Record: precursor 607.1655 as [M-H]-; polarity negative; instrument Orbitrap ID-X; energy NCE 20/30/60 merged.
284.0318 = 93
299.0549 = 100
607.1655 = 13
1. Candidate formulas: C25H44Cl2FO5PS2 (-0.2 ppm), C28H32O15 (-2.2 ppm), C20H31Cl2F5N10S (-3.8 ppm), C30H38Cl2N2O3S2 (+4.4 ppm); 469 CHNOPSFCl formulas within 5 ppm
2. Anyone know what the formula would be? C28H32O15
3. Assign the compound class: Flavonoids / Flavonoid glycosides
4. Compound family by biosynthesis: Shikimates and Phenylpropanoids / Flavonoids / Flavones
5. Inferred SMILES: COc1ccc(-c2cc(=O)c3c(O)cc(OC4OC(COC5OC(C)C(O)C(O)C5O)C(O)C(O)C4O)cc3o2)cc1O
6. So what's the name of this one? diosmin
7. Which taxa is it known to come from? Citrus reticulata, Citrus deliciosa, Pratia nummularia, among others
